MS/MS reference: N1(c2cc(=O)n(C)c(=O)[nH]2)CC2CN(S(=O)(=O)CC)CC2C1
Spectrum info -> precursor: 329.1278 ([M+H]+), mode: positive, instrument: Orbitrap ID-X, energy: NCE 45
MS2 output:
+++ above 30% of base peak	329.1276 [C13H21N4O4S+] 272.1066 298.0857 [C12H16N3O4S+] 205.1006 [C8H17N2O2S+] 95.0729 [C6H9N+]
++ 5-30%	194.0924 [C9H12N3O2+] 94.0651 [C6H8N+] 44.0495 [C2H6N+] 203.0849 [C8H15N2O2S+] 82.0651 [C5H8N+] 70.0651 [C4H8N+] 195.0878
